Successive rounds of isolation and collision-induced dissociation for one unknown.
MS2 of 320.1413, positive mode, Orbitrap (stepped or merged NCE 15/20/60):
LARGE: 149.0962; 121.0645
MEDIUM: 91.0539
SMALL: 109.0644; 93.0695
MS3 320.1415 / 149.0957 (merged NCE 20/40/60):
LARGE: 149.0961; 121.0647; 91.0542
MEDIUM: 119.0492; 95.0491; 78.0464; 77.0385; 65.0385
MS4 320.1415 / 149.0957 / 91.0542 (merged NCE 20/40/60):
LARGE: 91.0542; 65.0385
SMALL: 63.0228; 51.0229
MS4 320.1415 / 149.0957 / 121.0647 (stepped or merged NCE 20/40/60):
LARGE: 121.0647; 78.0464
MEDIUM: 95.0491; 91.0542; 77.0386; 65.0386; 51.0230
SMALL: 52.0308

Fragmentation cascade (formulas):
C18H23ClNO2+, minus C8H10ClNO gives C10H13O+, minus C3H6O gives C7H7+
C18H23ClNO2+, minus C8H10ClNO gives C10H13O+, minus C2H4 gives C8H9O+
Determine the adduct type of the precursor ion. [M+H]+. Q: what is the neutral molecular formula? C18H22ClNO2. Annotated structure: CCC(NCC(O)c1ccc(Cl)cc1)c1ccc(OC)cc1.
